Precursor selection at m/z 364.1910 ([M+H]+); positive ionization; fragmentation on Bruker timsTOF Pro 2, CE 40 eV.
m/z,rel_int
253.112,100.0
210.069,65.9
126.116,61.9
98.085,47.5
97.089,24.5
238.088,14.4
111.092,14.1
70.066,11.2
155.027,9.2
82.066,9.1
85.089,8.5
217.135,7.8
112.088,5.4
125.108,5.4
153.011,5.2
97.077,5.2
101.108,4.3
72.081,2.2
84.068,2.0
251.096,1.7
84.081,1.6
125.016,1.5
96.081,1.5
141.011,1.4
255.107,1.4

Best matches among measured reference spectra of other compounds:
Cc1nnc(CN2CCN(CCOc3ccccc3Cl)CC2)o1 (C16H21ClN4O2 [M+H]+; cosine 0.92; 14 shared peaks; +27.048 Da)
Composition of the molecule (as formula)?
C18H26ClN5O
Main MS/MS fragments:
253.112 C13H18ClN2O+, 210.069 C11H13ClNO+, 126.116 C7H14N2+, 98.085 C5H10N2+, 97.089 C6H11N+
What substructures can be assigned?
tertiary amine, benzene ring, piperazine, aryl chloride
Enter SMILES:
CCn1c(C)nnc1CN1CCN(CCOc2ccccc2Cl)CC1
